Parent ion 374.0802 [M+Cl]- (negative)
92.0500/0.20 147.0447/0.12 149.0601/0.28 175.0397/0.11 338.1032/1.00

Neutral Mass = 339.1107
Candidate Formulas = C19H17NO5 (+0.4 ppm), C12H14F5N5O (-3.1 ppm), C12H20ClF2N5S (+3.5 ppm); 34 CHNOPSFCl formulas within 5 ppm
Formula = C19H17NO5
Neutral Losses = ClH (hydrogen chloride) to 338.1032
Smiles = O=C(O)c1ccc(NC(=O)C2CC2c2ccc3c(c2)OCCO3)cc1
Instrument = Orbitrap ID-X
Collision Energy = merged NCE 15/20/60
